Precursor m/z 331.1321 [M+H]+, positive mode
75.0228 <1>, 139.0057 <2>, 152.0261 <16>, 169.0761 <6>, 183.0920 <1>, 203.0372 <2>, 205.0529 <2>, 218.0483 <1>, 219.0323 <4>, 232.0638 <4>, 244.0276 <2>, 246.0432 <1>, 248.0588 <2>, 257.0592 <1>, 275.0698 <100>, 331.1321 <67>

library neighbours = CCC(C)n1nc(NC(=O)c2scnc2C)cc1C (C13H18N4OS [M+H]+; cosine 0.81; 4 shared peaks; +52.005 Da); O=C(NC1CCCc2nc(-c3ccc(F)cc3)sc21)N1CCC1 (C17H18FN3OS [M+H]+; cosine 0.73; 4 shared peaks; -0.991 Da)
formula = C17H19ClN4O
fragments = 275.0698 C13H12ClN4O+
neutral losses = C4H8 (butene) to 275.0698
smiles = CCCCOc1nnc(C)c2c(C)n(-c3ccccc3Cl)nc12
instrument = Orbitrap ID-X, MSn scans merged into one pseudo-MS2
collision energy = stepped or merged NCE 20/40/45/60
